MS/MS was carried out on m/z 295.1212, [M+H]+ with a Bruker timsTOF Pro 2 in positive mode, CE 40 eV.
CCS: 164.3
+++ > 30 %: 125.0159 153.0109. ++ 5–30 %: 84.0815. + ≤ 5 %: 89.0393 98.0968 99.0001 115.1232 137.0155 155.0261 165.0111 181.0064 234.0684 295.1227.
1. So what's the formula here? C15H19ClN2O2
2. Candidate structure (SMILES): CNCC1CCN(C(=O)C2Cc3cc(Cl)ccc3O2)C1
3. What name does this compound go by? {[1-(5-chloro-2,3-dihydro-1-benzofuran-2-carbonyl)pyrrolidin-3-yl]methyl}(methyl)amine
